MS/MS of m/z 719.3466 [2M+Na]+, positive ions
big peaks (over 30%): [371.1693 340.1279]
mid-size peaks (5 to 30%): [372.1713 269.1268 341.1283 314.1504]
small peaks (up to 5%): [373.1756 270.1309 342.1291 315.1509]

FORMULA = C17H24N4O4
GROUPS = amide; imide; alcohol; aniline nitrogen; urea; benzene ring; piperidine
SMILES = CNC(=O)NC(=O)CNc1cccc(C(=O)N2CCC(CO)CC2)c1
INSTRUMENT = Bruker timsTOF Pro 2
COLLISION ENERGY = 20/40/60 eV combined
CCS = 250.4
